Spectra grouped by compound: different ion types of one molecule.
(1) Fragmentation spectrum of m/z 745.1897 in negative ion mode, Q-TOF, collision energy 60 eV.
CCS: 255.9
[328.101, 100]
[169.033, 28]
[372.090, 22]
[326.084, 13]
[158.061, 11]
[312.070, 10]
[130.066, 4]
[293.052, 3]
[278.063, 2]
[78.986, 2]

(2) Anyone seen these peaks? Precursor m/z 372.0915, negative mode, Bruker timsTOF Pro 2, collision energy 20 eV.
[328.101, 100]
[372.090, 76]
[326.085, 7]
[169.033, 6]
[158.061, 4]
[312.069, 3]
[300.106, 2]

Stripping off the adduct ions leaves 373.0985 from 745.1897 as [2M-H]-, 373.0988 from 372.0915 as [M-H]-.
1. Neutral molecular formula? C19H19NO5S
2. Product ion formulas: from the [M-H]- precursor, 328.101 C18H18NO3S-; 326.085 C18H16NO3S-; 312.069 C17H14NO3S-; 169.033 C8H9O2S-; 158.061 C10H8NO-
3. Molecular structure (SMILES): c1cc(S(C)(=O)=O)cc(C(=O)N2Cc3ccccc3CC2C(=O)O)c1C
